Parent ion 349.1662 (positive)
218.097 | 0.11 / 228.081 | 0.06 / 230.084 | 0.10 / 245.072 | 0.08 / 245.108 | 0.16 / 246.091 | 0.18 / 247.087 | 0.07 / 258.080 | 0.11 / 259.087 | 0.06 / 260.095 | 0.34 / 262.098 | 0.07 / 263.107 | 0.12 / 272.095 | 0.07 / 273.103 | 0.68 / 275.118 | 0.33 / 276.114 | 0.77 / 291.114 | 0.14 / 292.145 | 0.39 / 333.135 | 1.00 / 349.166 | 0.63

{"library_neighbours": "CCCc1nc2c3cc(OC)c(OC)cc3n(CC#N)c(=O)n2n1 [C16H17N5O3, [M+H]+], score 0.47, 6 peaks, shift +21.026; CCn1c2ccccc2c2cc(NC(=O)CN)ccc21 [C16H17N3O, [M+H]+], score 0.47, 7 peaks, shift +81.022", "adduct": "[M+H]+", "neutral_mass": "348.1586", "candidate_formulas": "C9H25FN6O5S (-0.6 ppm), C20H20N4O2 (+0.9 ppm), C17H21FN4O3 (-2.4 ppm), C9H23ClF2N8O2 (-3.3 ppm), C10H21FN10OS (-4.4 ppm); 32 CHNOPSFCl formulas within 5 ppm", "formula": "C20H20N4O2", "fragments": "333.135 C19H17N4O2+, 276.114 C17H14N3O+, 273.103 C18H13N2O+", "class": "Organoheterocyclic compounds > Pyridines and derivatives > Bipyridines and oligopyridines", "smiles": "CCc1c(-c2ccc(C(=O)NC)nc2)cnc(N)c1-c1ccc(O)cc1", "instrument": "Orbitrap ID-X", "collision_energy": "NCE 60%"}
